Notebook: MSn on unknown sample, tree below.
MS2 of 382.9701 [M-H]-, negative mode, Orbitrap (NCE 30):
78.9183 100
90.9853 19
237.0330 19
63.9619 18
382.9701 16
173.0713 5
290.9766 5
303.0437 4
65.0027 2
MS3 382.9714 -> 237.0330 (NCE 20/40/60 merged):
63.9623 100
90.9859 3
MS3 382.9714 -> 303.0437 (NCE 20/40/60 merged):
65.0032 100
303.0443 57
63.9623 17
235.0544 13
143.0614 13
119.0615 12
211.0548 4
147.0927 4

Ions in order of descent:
C14H12BrN2O4S- -(C4H3BrO)-> C10H9N2O3S-
C14H12BrN2O4S- -(BrH)-> C14H11N2O4S-
Question: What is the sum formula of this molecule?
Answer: C14H13BrN2O4S
Question: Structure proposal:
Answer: O=C(Nc1cccc(N2CCCS2(=O)=O)c1)c1ccc(Br)o1
